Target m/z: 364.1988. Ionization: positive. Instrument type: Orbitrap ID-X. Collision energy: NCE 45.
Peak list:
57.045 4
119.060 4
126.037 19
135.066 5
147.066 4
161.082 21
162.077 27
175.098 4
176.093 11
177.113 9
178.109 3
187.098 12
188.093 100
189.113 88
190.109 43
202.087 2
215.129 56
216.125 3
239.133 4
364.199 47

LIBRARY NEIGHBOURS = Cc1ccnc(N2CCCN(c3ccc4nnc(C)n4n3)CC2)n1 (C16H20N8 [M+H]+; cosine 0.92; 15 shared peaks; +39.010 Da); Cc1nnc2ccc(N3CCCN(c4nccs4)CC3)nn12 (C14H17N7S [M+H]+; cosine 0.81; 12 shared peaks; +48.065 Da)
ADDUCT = [M+H]+
FORMULA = C18H21N9
FRAGMENTS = 215.129 C12H15N4+; 189.113 C10H13N4+; 188.093 C9H10N5+
SMILES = Cc1cc2c(N3CCCN(c4ccc5nnc(C)n5n4)CC3)nccn2n1
